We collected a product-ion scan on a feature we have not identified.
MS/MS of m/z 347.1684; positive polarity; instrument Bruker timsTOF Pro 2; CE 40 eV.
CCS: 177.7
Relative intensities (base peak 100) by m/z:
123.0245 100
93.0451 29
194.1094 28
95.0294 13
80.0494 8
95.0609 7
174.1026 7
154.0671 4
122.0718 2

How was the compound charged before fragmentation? [M+H]+
How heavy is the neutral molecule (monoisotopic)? 346.1605
What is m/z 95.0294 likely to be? C6H4F+
From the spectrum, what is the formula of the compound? C18H20F2N4O
Equivalents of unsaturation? 10
Output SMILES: CN(CC1CC(F)CN1Cc1cncnc1)C(=O)c1ccc(F)cc1
What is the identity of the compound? 4-fluoro-N-{[(2S,4S)-4-fluoro-1-[(pyrimidin-5-yl)methyl]pyrrolidin-2-yl]methyl}-N-methylbenzamide
